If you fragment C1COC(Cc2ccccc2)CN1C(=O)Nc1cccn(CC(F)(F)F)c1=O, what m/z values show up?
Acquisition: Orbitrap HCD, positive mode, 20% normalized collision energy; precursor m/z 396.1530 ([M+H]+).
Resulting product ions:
219.0374 707
204.1017 90
178.1225 999
